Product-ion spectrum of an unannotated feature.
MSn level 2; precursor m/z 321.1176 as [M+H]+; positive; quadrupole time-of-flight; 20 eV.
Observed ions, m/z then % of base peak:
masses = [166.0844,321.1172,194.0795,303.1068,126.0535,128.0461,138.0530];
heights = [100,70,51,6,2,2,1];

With [M+H]+ as the ion type, we get M = 321.1176 - 1.0073 = 320.1103.
formula_candidates=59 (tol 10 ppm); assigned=C12H15F3N4O3; error=+2.2 ppm; rdbe=6
Fragment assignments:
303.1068 C12H14F3N4O2+, loss of water (H2O)
194.0795 C8H11F3NO+, loss of C4H5N3O2
166.0844 C7H11F3N+, loss of C5H5N3O3
Which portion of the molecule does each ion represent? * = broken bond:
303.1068 *C(=O)c1cc(NC(=O)C2CCCN(CC(F)(F)F)C2)n[nH]1
194.0795 *C(=O)C1CCCN(CC(F)(F)F)C1
166.0844 *C1CCCN(CC(F)(F)F)C1
Identified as O=C(O)c1cc(NC(=O)C2CCCN(CC(F)(F)F)C2)n[nH]1 (molecular formula C12H15F3N4O3).
